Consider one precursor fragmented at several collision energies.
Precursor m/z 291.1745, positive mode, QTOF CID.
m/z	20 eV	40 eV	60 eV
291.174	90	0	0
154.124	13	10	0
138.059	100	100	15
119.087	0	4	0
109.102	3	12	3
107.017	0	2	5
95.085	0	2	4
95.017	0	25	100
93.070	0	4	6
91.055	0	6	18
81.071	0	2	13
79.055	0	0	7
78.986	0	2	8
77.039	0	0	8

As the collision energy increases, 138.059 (C4H12NO2S+) gives way to 95.017 (C2H7O2S+) as the dominant ion.
Adduct: [M+H]+
Formula: C13H26N2O3S
Smiles: CN(CCS(C)(=O)=O)C(=O)C1CCCCCCC1N
